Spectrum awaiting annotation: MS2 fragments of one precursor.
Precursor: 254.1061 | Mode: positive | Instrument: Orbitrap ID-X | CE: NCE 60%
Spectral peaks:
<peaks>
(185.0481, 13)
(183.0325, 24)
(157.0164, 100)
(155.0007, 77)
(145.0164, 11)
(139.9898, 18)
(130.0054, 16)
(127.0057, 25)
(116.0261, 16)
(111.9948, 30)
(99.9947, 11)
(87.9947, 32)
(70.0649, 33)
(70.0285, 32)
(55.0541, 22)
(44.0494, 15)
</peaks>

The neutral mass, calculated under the [M+H]+ assumption, is 254.1061 - 1.0073 = 253.0988 Da.
Accurate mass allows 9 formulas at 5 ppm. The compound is C12H16ClN3O (+2.5 ppm, 6 rings plus double bonds).
Here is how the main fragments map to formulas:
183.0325 C8H8ClN2O+, loss of pyrrolidine (C4H9N)
157.0164 C6H6ClN2O+, loss of C6H11N
155.0007 C6H4ClN2O+, loss of C6H13N
127.0057 C5H4ClN2+, loss of C7H13NO
111.9948 C5H3ClN+, loss of C7H14N2O
70.0649 C4H8N+, loss of C8H9ClN2O; pyrrolinium (proline/pyrrolidine immonium)
70.0285 C3H4NO+, loss of C9H13ClN2
Fragmentation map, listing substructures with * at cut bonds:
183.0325 *C(=O)c1cnc(NCC)c(Cl)c1
157.0164 *Nc1ncc(C(*)=O)cc1Cl
155.0007 *Nc1ncc(C(*)=O)cc1Cl
127.0057 *Nc1ncc(*)cc1Cl
Formula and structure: C12H16ClN3O; c1(C(=O)N2CCCC2)cnc(NCC)c(Cl)c1
